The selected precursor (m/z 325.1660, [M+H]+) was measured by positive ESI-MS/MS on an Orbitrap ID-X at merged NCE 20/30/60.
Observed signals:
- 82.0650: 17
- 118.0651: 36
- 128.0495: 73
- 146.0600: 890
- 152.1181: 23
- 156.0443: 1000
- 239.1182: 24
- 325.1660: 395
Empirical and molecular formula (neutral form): C18H20N4O2
Structure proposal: O=C(c1cncc2ccccc12)N1CCC(N2CCNC2=O)CC1
